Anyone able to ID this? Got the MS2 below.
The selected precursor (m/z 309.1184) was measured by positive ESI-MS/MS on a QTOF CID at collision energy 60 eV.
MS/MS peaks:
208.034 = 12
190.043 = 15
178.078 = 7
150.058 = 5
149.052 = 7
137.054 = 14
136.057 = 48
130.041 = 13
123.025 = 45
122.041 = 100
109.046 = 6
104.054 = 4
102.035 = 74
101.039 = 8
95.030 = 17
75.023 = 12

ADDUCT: [M+H]+
FORMULA: C14H17FN4OS
SMILES: CCCNC(=O)CSc1nnc(-c2ccccc2F)n1C
